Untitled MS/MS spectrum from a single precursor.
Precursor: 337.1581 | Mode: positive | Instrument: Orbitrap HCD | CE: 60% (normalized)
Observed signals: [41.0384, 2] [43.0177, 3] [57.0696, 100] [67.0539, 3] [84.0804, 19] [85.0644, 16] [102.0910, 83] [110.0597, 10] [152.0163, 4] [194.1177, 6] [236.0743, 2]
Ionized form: [M+H]+
Monoisotopic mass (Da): 336.1508
Which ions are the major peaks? 110.0597 C6H8NO+, 102.0910 C5H12NO+, 85.0644 C5H9O+, 84.0804 C5H10N+, 57.0696 C4H9+
What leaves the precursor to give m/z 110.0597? C11H17NO2S
Any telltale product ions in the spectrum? 57.0696 = butyl cation
Give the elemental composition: C17H24N2O3S
Q: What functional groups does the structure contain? amide; aniline nitrogen; benzene ring
Which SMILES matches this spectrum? C1(COc2ccc(NC(=S)NC(=O)C(C)(C)C)cc2)CCCO1
